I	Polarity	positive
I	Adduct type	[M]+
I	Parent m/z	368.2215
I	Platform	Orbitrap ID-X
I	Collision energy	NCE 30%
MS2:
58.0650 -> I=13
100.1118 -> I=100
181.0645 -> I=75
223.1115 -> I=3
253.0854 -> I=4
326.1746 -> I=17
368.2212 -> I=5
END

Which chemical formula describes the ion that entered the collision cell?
C23H30NO3+
Formula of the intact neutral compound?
C23H30NO3+
Name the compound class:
Organoheterocyclic compounds > Benzopyrans > 1-benzopyrans
What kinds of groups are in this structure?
ester; quaternary ammonium; benzene ring
Connectivity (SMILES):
CC(C)[N+](C)(CCOC(=O)C1c2ccccc2Oc2ccccc21)C(C)C
Q: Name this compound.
propantheline
